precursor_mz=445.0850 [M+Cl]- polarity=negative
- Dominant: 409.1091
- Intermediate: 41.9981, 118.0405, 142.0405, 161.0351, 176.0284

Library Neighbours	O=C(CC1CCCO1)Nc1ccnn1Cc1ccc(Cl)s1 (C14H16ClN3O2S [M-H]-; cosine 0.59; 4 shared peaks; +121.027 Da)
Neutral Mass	410.1161
Candidate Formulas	C13H25F2O10P (+0.6 ppm), C24H20F2O2S (+1.0 ppm), C19H18N6O3S (-1.2 ppm), C13H28FO9PS (-4.8 ppm); 108 CHNOPSFCl formulas within 5 ppm
Formula	C19H18N6O3S
Precursor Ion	C19H18ClN6O3S-
Fragments	409.1091 C19H17N6O3S-, 176.0284 C8H6N3S-, 41.9981 CNO-
Neutral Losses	ClH (hydrogen chloride) to 409.1091
Diagnostic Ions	41.9981 = cyanate
Rdbe	14
Groups	amide; benzene ring; pyridine; thiazole
Smiles	NC(=O)CCNC(=O)c1ccc(NC(=O)c2csc(Nc3ccccn3)n2)cc1
Instrument	Orbitrap ID-X
Collision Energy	stepped or merged NCE 15/20/60
